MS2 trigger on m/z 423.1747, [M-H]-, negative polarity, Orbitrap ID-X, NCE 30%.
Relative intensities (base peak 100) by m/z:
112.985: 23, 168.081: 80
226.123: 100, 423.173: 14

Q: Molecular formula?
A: C24H28N2O3S
Q: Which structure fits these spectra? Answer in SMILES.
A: Cc1ccc(S(=O)(=O)NCC(c2cccc3ccccc23)N2CCOCC2)cc1C
